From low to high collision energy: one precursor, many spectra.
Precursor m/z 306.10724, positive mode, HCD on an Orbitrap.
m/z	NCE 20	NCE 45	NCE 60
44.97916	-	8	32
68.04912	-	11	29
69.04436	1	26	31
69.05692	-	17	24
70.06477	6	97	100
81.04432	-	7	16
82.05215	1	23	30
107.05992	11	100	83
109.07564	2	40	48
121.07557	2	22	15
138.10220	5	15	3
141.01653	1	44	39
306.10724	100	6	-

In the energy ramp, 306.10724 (C15H17FN3OS+) starts as the base peak and 70.06477 (C4H8N+) ends as it.
- State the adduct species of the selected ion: [M+H]+
- Which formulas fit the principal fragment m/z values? 141.01653 C7H6FS+; 138.10220 C7H12N3+; 121.07557 C7H9N2+; 109.07564 C6H9N2+; 107.05992 C6H7N2+; 82.05215 C4H6N2+; 81.04432 C4H5N2+; 70.06477 C4H8N+
- Neutral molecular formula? C15H16FN3OS
- Any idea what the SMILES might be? O=C(CSc1ccc(F)cc1)N1CC(Cn2ccnc2)C1
